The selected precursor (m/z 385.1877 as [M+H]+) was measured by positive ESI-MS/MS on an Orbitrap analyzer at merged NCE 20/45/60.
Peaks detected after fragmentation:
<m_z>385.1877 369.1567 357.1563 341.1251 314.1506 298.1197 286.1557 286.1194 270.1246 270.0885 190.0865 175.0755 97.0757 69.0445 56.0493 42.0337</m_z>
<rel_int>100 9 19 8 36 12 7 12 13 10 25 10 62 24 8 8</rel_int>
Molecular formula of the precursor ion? C20H25N4O4+. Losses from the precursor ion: C2H4 (ethylene) to 357.1563. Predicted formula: C20H24N4O4. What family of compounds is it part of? Purines and purine derivatives. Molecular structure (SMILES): C(C)n1c(=O)c2c(nc(C=Cc3ccc(OC)c(OC)c3)n2C)n(CC)c1=O. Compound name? Istradefylline.
